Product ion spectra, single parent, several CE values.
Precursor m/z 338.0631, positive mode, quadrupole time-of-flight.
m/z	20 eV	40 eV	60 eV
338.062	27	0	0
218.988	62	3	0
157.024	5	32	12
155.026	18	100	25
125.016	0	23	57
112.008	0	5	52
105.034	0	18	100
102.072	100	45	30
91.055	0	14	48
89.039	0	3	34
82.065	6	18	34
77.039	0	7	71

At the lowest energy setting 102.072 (C5H9FN+) is the base peak; at the highest, 105.034 (C7H5O+) is.
adduct: [M+H]+
fragments: 125.016 C7H6Cl+; 105.034 C7H5O+; 102.072 C5H9FN+; 91.055 C7H7+; 89.039 C7H5+; 82.065 C5H8N+; 77.039 C6H5+
formula: C13H17ClFNO4S
smiles: COc1cc(C)c(S(=O)(=O)N2CC(F)CC2CO)cc1Cl
